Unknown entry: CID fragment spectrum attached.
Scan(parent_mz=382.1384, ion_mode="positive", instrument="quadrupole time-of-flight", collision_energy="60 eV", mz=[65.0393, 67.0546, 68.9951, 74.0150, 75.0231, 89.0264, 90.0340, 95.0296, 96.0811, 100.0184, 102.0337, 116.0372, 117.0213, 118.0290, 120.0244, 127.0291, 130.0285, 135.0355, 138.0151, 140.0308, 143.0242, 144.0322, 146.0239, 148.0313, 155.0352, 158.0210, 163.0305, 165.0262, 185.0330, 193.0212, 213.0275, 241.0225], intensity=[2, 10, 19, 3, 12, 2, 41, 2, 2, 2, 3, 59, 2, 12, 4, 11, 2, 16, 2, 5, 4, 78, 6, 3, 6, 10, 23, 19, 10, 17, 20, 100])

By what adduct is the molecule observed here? [M+H]+. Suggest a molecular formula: C18H18F3N3O3. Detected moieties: amide; benzene ring; trifluoromethyl. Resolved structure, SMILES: O=C(c1ccc(-c2noc(C(F)(F)F)n2)cc1)N1CCCOC2CCCC21.
